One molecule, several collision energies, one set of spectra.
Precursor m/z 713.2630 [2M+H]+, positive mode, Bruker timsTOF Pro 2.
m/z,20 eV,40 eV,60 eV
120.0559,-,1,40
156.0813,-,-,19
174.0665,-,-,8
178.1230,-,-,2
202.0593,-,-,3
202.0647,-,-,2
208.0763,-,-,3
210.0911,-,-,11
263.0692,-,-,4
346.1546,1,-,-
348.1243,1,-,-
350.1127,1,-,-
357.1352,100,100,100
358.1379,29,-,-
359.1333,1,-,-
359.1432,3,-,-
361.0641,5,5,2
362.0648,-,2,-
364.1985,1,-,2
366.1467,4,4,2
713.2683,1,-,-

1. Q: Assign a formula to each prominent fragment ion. 357.1352 C21H17N4O2+; 210.0911 C14H12NO+; 156.0813 C11H10N+; 120.0559 C6H6N3+
2. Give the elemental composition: C21H16N4O2
3. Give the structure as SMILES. O=C1CC(c2nc(-c3cccnc3)no2)CN1c1cccc2ccccc12
4. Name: 1-(naphthalen-1-yl)-4-[3-(pyridin-3-yl)-1,2,4-oxadiazol-5-yl]pyrrolidin-2-one
